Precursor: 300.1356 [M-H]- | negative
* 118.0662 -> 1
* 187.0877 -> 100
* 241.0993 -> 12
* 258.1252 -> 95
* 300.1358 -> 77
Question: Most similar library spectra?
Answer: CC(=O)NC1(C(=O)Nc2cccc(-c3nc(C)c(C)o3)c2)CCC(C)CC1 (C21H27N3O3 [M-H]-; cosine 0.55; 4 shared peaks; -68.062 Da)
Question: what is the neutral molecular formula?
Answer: C16H19N3O3
Question: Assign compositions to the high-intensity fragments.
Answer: 258.1252 C14H16N3O2-, 241.0993 C14H13N2O2-, 187.0877 C11H11N2O-
Question: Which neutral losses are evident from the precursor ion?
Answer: C2H2O (ketene) to 258.1252
Question: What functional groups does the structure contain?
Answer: amide; benzene ring
Question: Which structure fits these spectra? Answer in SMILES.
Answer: CC(=O)NCCC(=O)Nc1ccc(-c2nc(C)c(C)o2)cc1
Question: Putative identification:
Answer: N-[4-(4,5-dimethyl-1,3-oxazol-2-yl)phenyl]-3-acetamidopropanamide
Question: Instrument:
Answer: Bruker timsTOF Pro 2
Question: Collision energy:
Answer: 20 eV
Question: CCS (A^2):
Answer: 183.2
